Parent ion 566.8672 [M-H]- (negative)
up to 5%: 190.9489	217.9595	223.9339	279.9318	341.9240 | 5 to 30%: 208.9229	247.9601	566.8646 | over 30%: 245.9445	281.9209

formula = C16H16Cl4N2O4S4
fragments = 281.9209 C8H6Cl2NO2S2-; 247.9601 C8H7ClNO2S2-; 245.9445 C8H5ClNO2S2-
class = Benzene and substituted derivatives / Benzenesulfonamides
smiles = O=S(=O)(NCCSSCCNS(=O)(=O)c1cc(Cl)ccc1Cl)c1cc(Cl)ccc1Cl
name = KC7f2
instrument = Orbitrap ID-X
collision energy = 15% (normalized)
